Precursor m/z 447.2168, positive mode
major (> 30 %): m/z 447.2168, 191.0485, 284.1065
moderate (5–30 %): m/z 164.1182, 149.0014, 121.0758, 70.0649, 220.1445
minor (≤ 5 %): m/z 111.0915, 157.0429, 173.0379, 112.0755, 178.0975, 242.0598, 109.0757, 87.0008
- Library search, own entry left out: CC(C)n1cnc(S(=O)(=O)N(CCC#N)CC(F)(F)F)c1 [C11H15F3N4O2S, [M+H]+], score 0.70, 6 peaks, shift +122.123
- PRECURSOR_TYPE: [M+H]+
- Identify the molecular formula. C21H30N6O3S
- What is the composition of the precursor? C21H31N6O3S+
- Ring/double-bond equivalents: 10
- Report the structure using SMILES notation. C(=O)(C1CCCN(S(=O)(=O)c2cn(C(C)C)cn2)C1)N1CCN(c2ccccn2)CC1
- Identify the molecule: 1-(1-{[1-(PROPAN-2-YL)-1H-IMIDAZOL-4-YL]SULFONYL}PIPERIDINE-3-CARBONYL)-4-(PYRIDIN-2-YL)PIPERAZINE
- Instrument: Orbitrap ID-X
- Which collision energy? merged NCE 20/45/60
